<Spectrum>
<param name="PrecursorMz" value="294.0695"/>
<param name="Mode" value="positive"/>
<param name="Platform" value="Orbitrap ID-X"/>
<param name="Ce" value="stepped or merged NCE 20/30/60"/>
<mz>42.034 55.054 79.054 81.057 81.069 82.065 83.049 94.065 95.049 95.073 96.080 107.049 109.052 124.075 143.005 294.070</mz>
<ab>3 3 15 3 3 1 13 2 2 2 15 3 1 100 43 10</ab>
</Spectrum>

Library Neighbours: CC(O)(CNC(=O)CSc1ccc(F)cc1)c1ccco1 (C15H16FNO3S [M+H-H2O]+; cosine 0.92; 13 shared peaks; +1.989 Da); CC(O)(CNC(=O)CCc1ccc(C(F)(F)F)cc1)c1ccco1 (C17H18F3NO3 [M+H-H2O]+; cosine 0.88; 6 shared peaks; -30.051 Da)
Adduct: [M+H-H2O]+
Formula: C15H15ClFNO3
Fragments: 143.005 C7H5ClF+; 124.075 C7H10NO+; 96.080 C6H10N+; 83.049 C5H7O+; 79.054 C6H7+
Smiles: CC(O)(CNC(=O)Cc1c(F)cccc1Cl)c1ccco1
